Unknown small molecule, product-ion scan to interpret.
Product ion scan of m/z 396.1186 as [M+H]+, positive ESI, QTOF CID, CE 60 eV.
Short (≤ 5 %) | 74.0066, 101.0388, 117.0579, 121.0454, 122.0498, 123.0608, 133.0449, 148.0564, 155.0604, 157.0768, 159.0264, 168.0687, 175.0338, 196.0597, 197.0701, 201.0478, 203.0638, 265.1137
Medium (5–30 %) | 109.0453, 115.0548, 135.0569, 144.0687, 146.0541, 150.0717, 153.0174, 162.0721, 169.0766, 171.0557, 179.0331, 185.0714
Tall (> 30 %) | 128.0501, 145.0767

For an [M+H]+ ion, the uncharged species has mass 396.1186 - 1.0073 = 395.1113 Da.
Tolerance 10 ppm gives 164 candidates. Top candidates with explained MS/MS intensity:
C18H19F2N3O3S -0.5 ppm, 100%
C14H18FN9S2 +0.7 ppm, 100%
C21H18FN3O2S +2.4 ppm, 100%
While C21H18FN3O2S and C14H18FN9S2 explain an equal share of the peaks, the assignment goes to C21H18FN3O2S (+2.4 ppm, RDBE 14).
Working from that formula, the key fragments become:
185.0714 C11H9N2O+, loss of C10H10FNOS
179.0331 C10H8FS+, loss of C11H11N3O2
171.0557 C10H7N2O+, loss of C11H12FNOS
162.0721 C10H9FN+, loss of C11H10N2O2S
153.0174 C8H6FS+, loss of C13H13N3O2
150.0717 C9H9FN+, loss of C12H10N2O2S
144.0687 C9H8N2+, loss of C12H11FNO2S
115.0548 C9H7+, loss of C12H12FN3O2S
109.0453 C7H6F+, loss of C14H13N3O2S; fluorobenzyl
Which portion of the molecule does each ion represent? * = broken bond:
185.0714 *C(*)C(=O)Nc1ccc2ccccc2n1
171.0557 *C(=O)Nc1ccc2ccccc2n1
153.0174 *SC(*)Cc1ccccc1F
144.0687 *Nc1ccc2ccccc2n1
The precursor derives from 6-[(2-fluorophenyl)methyl]-5-oxo-N-(quinolin-2-yl)thiomorpholine-3-carboxamide (C21H18FN3O2S), SMILES O=C(Nc1ccc2ccccc2n1)C1CSC(Cc2ccccc2F)C(=O)N1.
